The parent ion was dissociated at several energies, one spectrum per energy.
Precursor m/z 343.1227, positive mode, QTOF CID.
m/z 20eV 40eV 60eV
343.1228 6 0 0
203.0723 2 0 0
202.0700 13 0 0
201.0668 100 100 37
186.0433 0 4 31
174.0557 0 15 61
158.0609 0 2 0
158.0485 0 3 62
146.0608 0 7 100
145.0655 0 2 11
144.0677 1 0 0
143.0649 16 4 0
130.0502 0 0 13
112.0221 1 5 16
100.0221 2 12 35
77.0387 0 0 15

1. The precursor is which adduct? [M+H]+
2. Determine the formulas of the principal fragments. 201.0668 C11H9N2O2+; 186.0433 C10H6N2O2+; 158.0485 C9H6N2O+; 143.0649 C6H11N2S+; 112.0221 C5H6NS+; 100.0221 C4H6NS+; 77.0387 C6H5+
3. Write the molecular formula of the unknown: C17H18N4O2S
4. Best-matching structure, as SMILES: COc1ccc(-c2n[nH]cc2C(=O)N(C)Cc2nc(C)cs2)cc1
